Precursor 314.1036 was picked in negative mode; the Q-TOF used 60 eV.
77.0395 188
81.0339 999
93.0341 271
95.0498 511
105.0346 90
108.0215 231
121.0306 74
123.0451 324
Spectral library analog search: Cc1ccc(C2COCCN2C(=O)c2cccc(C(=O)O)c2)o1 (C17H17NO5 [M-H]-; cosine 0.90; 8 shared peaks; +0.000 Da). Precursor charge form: [M-H]-. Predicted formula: C17H17NO5. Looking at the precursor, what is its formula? C17H16NO5-. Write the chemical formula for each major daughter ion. 123.0451 C7H7O2-; 121.0306 C7H5O2-; 108.0215 C6H4O2-; 105.0346 C7H5O-; 95.0498 C6H7O-; 93.0341 C6H5O-; 81.0339 C5H5O-; 77.0395 C6H5-. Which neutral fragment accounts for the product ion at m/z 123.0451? C10H9NO3. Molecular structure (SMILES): Cc1ccc(C2COCCN2C(=O)c2ccc(C(=O)O)cc2)o1. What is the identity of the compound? 4-[3-(5-methylfuran-2-yl)morpholine-4-carbonyl]benzoic acid.
